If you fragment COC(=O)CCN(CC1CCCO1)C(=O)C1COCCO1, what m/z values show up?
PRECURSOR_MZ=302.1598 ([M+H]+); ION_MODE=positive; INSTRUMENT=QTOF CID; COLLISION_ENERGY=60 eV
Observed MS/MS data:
65.0373 (5, C5H5+), 67.0545 (21, C5H7+), 68.0516 (6, C4H6N+), 69.0340 (8, C4H5O+), 70.0655 (68, C4H8N+), 72.0438 (8, C3H6NO+), 77.0391 (5), 80.0482 (6, C5H6N+), 81.0570 (8, C5H7N+), 83.0486 (17, C5H7O+), 84.0449 (5, C4H6NO+), 84.0804 (6, C5H10N+), 85.0653 (23, C5H9O+), 86.0606 (8, C4H8NO+), 87.0441 (100, C4H7O2+), 94.0653 (10, C6H8N+), 96.0421 (4), 96.0819 (10, C6H10N+), 110.0604 (3, C6H8NO+), 114.0922 (13, C6H12NO+)
Collision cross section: 165.9
